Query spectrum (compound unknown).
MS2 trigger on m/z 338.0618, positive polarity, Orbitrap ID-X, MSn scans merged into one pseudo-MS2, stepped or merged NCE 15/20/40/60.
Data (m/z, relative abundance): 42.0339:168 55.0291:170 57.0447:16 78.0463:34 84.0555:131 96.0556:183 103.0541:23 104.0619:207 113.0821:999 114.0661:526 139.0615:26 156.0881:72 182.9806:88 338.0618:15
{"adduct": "[M+H]+", "formula": "C13H16BrN5O", "smiles": "Cc1nc(CNC(=O)NC(C)c2ccc(Br)cc2)n[nH]1"}
